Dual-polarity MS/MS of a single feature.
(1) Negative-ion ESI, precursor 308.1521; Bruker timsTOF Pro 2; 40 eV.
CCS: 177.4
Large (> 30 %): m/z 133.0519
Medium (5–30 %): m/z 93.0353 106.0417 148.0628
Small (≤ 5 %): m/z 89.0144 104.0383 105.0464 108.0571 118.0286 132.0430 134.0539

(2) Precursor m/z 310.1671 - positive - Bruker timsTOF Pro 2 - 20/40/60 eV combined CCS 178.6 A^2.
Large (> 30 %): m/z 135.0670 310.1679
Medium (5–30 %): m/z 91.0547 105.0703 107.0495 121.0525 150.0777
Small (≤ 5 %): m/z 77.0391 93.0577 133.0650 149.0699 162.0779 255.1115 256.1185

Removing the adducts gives 309.1594 from 308.1521 as [M-H]-; 309.1598 from 310.1671 as [M+H]+.
formula	C17H19N5O
fragments	from the [M+H]+ precursor, 150.0777 C6H8N5+, 135.0670 C6H7N4+, 121.0525 C5H5N4+, 107.0495 C7H7O+, 91.0547 C7H7+
smiles	O(CC1CC1)c1ccccc1CNc1ccc2nnc(C)n2n1
